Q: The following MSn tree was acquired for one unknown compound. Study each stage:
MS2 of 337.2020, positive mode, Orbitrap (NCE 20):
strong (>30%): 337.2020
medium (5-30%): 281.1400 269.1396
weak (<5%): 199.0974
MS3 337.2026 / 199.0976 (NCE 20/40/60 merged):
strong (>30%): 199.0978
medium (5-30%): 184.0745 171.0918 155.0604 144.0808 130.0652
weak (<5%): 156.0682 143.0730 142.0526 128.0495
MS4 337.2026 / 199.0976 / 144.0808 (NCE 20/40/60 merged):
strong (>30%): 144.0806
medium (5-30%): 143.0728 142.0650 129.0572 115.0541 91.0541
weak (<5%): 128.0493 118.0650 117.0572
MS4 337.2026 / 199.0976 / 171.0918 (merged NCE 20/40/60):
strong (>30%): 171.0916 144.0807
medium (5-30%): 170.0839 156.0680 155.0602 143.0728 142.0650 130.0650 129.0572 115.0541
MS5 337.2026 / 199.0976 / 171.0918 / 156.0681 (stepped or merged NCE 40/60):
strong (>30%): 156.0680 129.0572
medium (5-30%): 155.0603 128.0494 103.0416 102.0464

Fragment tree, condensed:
C20H25N4O+, minus C9H14O gives C11H11N4+, minus CHN3 gives C10H10N+
C20H25N4O+, minus C9H14O gives C11H11N4+, minus N2 gives C11H11N2+, minus CH3 gives C10H8N2+
In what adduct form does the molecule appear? [M+H]+
Give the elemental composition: C20H24N4O
Give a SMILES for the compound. CCCc1nc(-c2cc3ccc(C)cc3nc2NC2CCCC2)no1
